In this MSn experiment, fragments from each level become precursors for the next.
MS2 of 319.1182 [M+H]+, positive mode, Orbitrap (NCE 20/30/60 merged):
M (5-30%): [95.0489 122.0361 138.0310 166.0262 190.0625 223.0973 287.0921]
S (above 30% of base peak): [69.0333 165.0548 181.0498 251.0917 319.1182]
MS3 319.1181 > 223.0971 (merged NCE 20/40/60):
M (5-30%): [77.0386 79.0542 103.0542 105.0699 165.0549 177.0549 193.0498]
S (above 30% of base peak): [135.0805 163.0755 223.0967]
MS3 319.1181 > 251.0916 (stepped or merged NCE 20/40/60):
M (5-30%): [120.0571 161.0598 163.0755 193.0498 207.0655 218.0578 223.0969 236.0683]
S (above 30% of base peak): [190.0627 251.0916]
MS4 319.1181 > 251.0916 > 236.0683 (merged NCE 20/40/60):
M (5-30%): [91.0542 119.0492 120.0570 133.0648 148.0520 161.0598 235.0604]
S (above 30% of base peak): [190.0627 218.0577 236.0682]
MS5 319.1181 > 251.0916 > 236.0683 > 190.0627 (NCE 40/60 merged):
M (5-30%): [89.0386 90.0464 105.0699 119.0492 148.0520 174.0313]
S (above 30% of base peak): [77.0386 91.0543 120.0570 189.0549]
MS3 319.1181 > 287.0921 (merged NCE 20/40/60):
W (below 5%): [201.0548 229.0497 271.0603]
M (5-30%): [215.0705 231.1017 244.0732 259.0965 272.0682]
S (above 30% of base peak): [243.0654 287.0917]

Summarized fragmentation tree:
C17H19O6+ -(C5H4O2)-> C12H15O4+
C17H19O6+ -(C4H4O)-> C13H15O5+ -(CH3)-> C12H12O5+ -(CH2O2)-> C11H10O3+
C17H19O6+ -(CH4O)-> C16H15O5+
FORMULA	C17H18O6
CLASS	Organoheterocyclic compounds / Benzofurans
NP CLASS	Polyketides / Aromatic polyketides / Griseofulvins
SMILES	COC1=CC(=O)CC(C)C12Oc1cc(OC)cc(OC)c1C2=O
NAME	Dechlorogriseofulvin
MAIN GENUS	Penicillium
